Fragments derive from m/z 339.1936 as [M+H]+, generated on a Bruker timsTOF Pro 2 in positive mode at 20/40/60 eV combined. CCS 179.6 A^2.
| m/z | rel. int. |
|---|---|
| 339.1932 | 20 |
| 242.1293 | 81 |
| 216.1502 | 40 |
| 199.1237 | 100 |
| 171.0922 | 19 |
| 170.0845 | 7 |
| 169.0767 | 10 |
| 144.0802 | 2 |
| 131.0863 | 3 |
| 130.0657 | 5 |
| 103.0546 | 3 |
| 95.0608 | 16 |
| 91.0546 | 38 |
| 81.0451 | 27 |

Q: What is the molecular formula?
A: C18H22N6O
Q: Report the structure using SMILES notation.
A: O=C(NCc1cc[nH]n1)NCc1nccn1CCCc1ccccc1
